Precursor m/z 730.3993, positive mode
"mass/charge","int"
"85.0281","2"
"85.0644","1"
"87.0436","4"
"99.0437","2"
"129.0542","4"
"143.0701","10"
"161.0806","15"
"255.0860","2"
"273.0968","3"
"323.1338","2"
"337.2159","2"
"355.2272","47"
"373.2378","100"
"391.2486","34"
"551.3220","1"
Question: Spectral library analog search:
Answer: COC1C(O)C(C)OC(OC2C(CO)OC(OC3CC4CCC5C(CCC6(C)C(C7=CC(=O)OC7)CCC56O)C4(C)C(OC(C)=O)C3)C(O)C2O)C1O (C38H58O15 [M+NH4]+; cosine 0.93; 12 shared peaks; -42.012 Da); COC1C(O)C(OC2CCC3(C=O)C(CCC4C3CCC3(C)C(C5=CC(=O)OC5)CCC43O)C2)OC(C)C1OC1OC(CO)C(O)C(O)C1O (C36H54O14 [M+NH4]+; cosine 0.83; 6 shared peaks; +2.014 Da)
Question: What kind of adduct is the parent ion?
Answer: [M+NH4]+
Question: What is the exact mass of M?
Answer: 712.3670
Question: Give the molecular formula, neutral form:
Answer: C36H56O14
Question: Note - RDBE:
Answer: 9
Question: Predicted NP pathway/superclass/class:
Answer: Terpenoids; Steroids
Question: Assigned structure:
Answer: COC1C(O)C(OC2CC(O)C3(C)C(CCC4C3CCC3(C)C(C5=CC(=O)OC5)CCC43O)C2)OC(C)C1OC1OC(CO)C(O)C(O)C1O
Question: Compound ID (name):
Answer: Acobioside a
Question: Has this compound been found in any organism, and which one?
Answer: Acokanthera oblongifolia
Question: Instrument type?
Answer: Orbitrap ID-X
Question: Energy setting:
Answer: NCE 15
